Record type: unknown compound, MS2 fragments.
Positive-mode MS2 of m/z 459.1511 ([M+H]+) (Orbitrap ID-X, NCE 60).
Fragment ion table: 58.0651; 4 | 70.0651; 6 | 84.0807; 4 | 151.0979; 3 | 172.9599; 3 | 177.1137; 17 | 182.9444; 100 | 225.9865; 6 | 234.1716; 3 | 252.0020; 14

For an [M+H]+ ion, the uncharged species has mass 459.1511 - 1.0073 = 458.1438 Da.
Elemental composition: C21H27BrN6O, +1.9 ppm, RDBE 11.
Fragment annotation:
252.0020 C11H11BrNO+, loss of C10H17N5
225.9865 C9H9BrNO+, loss of C12H19N5
182.9444 C7H4BrO+, loss of C14H24N6
177.1137 C9H13N4+, loss of C12H15BrN2O
84.0807 C5H10N+, loss of C16H18BrN5O
70.0651 C4H8N+, loss of C17H20BrN5O
58.0651 C3H8N+, loss of C18H20BrN5O
Fragment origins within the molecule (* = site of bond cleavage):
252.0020 *CCN(CC*)C(=O)c1ccc(Br)cc1
182.9444 *C(=O)c1ccc(Br)cc1
84.0807 *CCN(C)CC*
Name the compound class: Piperazines
Everything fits Cc1cc(N2CCN(C)CC2)nc(N2CCN(C(=O)c3ccc(Br)cc3)CC2)n1, a C21H27BrN6O molecule.
